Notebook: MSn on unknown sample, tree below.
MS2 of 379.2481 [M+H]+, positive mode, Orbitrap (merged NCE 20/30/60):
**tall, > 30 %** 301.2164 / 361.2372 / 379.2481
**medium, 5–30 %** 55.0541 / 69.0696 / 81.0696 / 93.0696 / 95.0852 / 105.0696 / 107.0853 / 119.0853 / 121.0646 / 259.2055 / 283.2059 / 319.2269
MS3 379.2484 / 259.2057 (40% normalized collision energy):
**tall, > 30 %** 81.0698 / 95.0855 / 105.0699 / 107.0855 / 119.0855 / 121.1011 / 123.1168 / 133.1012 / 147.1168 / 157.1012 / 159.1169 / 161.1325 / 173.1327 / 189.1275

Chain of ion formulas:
C22H35O5+, minus C4H8O4 gives C18H27O+
Give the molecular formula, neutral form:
C22H34O5
Annotated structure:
CC(=O)OCC1=CC(=O)CC2C1(C)CCC(C)C2(C)CCC(C)CC(=O)O
Name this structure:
5-[5-(acetyloxymethyl)-1,2,4a-trimethyl-7-oxo-3,4,8,8a-tetrahydro-2H-naphthalen-1-yl]-3-methylpentanoic acid
